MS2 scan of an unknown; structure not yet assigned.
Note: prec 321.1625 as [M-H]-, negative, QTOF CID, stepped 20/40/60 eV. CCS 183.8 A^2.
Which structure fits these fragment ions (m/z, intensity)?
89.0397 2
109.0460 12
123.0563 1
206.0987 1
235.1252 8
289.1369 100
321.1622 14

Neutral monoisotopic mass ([M-H]-): 321.1625 + 1.0073 = 322.1698 Da
28 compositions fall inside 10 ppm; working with C17H23FN2O3 (+1.6 ppm; RDBE 7).
Candidate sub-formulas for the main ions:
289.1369 C16H18FN2O2-, loss of methanol (CH4O)
235.1252 C13H16FN2O-, loss of C4H6O2
109.0460 C7H6F-, loss of C10H16N2O3
Record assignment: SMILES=COCCC(=O)N1CCC(NC(=O)c2ccc(F)cc2C)CC1; formula=C17H23FN2O3
